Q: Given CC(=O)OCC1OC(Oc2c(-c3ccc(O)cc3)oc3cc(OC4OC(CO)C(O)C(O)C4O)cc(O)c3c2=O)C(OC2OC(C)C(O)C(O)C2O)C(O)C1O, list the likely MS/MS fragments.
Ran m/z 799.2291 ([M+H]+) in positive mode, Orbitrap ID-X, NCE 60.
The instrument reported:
SMALL PEAKS (below 5%)	71.0489 [C4H7O+] 109.0280 [C6H5O2+] 97.0279 [C5H5O2+] 121.0282 [C7H5O2+]
MID-SIZE PEAKS (5-30%)	81.0331 [C5H5O+] 85.0280 [C4H5O2+] 69.0331 [C4H5O+]
BIG PEAKS (above 30% of base peak)	287.0553 [C15H11O6+]
